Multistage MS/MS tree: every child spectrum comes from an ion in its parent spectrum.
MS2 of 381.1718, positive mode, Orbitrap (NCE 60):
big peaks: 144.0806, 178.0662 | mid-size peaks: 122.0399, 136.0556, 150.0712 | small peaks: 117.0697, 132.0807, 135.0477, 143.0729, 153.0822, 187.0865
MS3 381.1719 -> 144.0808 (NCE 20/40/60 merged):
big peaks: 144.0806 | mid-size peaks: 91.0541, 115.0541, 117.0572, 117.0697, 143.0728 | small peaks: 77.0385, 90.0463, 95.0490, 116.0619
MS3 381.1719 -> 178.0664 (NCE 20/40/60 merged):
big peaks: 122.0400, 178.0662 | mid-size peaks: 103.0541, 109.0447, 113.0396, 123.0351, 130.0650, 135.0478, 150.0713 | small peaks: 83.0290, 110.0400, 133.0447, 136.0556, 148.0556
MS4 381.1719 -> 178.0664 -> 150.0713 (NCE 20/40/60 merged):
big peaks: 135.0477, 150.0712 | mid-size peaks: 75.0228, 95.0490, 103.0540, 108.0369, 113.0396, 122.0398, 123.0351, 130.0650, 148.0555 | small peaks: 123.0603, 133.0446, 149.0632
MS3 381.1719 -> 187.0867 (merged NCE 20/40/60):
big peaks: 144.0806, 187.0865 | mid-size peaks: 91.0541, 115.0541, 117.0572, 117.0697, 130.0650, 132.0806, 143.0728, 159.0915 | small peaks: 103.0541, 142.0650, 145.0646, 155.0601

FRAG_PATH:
C21H22FN4O2+ -(C11H12FN3O2)-> C10H10N+
C21H22FN4O2+ -(C11H13N3O)-> C10H9FNO+ -(CO)-> C9H9FN+
C21H22FN4O2+ -(C10H11FN2O)-> C11H11N2O+
- Ionization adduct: [M+H]+
- What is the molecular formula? C21H21FN4O2
- Structure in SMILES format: O=C(NCCc1c[nH]c2ccccc12)NC1CC(=O)N(c2ccc(F)cc2)C1
